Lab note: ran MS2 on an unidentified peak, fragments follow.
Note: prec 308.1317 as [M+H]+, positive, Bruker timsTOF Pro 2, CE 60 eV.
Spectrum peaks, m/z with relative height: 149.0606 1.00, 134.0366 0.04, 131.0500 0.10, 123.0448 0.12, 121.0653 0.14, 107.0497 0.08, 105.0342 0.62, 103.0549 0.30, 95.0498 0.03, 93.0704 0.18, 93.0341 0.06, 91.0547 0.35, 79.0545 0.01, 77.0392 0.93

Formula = C16H21NO3S
Smiles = O=C(CSCc1cccc2c1OCCO2)NC1CCCC1
Name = N-cyclopentyl-2-{[(2,3-dihydro-1,4-benzodioxin-5-yl)methyl]sulfanyl}acetamide
